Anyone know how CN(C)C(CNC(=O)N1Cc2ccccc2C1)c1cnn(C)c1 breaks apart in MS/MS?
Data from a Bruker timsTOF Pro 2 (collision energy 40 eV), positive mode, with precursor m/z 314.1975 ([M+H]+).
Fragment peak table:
# Strong (over 30%)
146.0607 [C9H8NO+]
# Medium (5 to 30%)
119.0497 118.0655 [C8H8N+] 91.0543 [C7H7+]
# Weak (up to 5%)
128.0497 [C9H6N+] 120.0813 [C8H10N+] 117.0575 [C8H7N+]
CCS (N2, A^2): 180.3
